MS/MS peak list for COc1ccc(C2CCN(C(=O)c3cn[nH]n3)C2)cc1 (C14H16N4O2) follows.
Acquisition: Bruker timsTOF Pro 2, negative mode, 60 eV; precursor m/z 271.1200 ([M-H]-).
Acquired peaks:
mass <- c(117.035, 119.050, 143.050, 144.046, 145.066, 157.054, 158.060, 172.076)
ab <- c(100, 17, 22, 78, 72, 25, 17, 26)
annotation <- c("C8H5O-", "C8H7O-", "C10H7O-", NA, "C10H9O-", NA, "C10H8NO-", "C11H10NO-")
Collision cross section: 173.5
